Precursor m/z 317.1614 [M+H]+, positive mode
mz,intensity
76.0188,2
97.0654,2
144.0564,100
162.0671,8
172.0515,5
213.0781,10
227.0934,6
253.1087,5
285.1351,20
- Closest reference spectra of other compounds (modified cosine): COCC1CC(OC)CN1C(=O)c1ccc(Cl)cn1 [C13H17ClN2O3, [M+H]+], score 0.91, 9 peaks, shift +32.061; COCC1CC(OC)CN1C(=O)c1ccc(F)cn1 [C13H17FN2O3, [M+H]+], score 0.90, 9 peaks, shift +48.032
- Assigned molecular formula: C16H20N4O3
- Precursor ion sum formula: C16H21N4O3+
- Assign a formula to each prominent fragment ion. 285.1351 C15H17N4O2+, 213.0781 C11H9N4O+, 144.0564 C8H6N3+
- Characteristic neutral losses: CH4O (methanol) to 285.1351
- Which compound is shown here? 2-[(2S,4S)-4-methoxy-2-(methoxymethyl)pyrrolidine-1-carbonyl]-4-(1H-pyrazol-1-yl)pyridine
- Structure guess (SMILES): COCC1CC(OC)CN1C(=O)c1cc(-n2cccn2)ccn1
- Instrument: Bruker timsTOF Pro 2
- Collision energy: 40 eV
- Collision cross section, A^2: 173.7
